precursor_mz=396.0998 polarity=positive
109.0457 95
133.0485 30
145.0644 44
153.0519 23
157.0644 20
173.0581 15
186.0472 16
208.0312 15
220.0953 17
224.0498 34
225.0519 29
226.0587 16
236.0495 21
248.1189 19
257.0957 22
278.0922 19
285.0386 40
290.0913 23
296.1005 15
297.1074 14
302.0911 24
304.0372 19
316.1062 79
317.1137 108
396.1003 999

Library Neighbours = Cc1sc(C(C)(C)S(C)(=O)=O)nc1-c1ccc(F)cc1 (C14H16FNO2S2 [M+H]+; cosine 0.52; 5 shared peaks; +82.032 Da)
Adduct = [M+H]+
Candidate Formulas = C21H18NO5P (+0.7 ppm), C11H16F3N9S2 (+0.8 ppm), C18H16F3N3O2S (+2.5 ppm), C13H23ClN5O3PS (-5.7 ppm), C10H24ClFN5O4PS (-8.6 ppm); 177 CHNOPSFCl formulas within 10 ppm
Formula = C18H16F3N3O2S
Fragments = 317.1137 C17H14F3N3+, 316.1062 C17H13F3N3+
Groups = sulfone, benzene ring, pyrimidine, trifluoromethyl
Smiles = CS(=O)(=O)c1ccc2ncnc(NC(Cc3ccccc3)C(F)(F)F)c2c1
Instrument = Bruker timsTOF Pro 2
Collision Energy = stepped 20/40/60 eV
Ccs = 185.4
